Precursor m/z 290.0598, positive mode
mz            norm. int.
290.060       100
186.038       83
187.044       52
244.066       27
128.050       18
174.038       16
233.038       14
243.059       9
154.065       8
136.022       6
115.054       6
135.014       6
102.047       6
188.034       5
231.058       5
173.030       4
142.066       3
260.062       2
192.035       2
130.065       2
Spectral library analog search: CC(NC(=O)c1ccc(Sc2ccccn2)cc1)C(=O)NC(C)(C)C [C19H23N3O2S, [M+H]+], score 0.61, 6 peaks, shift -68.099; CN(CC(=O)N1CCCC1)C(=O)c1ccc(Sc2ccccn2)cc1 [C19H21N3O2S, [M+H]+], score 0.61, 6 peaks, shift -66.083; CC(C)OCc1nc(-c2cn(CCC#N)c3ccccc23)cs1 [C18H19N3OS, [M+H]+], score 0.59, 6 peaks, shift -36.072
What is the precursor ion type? [M+H]+
Candidate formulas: C21H7NO (-0.8 ppm), C13H11N3O3S (+1.4 ppm), C10H18ClF2NS2 (-4.2 ppm), C11H8FN7S (-7.2 ppm), C7H16ClN3O5S (+9.0 ppm); 50 CHNOPSFCl formulas within 10 ppm
Write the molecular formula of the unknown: C13H11N3O3S
Annotated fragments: 244.066 C13H12N2OS+, 233.038 C11H9N2O2S+, 186.038 C11H8NS+
Structure, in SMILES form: CNC(=O)c1cnc(C=Cc2ccc([N+](=O)[O-])cc2)s1
Instrument: Bruker timsTOF Pro 2
CE: stepped 20/40/60 eV
CCS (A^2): 172.4
